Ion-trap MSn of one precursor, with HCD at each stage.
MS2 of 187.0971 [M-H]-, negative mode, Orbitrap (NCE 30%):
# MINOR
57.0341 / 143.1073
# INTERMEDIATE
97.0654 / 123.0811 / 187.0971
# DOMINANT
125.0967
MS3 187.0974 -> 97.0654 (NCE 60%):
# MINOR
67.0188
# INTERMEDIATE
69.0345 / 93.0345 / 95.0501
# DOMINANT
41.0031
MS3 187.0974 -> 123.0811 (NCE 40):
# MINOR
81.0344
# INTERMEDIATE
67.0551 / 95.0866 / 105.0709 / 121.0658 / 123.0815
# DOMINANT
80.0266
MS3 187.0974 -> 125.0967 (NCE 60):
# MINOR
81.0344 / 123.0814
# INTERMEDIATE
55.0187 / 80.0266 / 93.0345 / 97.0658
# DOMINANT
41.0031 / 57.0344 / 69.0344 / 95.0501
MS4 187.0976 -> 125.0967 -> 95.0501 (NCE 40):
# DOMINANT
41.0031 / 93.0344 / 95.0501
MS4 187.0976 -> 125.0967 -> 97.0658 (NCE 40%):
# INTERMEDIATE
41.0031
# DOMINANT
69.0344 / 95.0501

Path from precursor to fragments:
C9H15O4- -(C3H6O3)-> C6H9O-
C9H15O4- -(CH4O3)-> C8H11O-
C9H15O4- -(CH2O3)-> C8H13O- -(C2H6)-> C6H7O-
C9H15O4- -(CH2O3)-> C8H13O- -(C2H4)-> C6H9O-
1. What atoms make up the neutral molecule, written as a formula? C9H16O4
2. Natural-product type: Fatty acids / Fatty Acids and Conjugates / Dicarboxylic acids
3. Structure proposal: O=C(O)CCCCCCCC(=O)O
4. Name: azelaic acid
5. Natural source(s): Homo sapiens, Fritillaria monantha and others
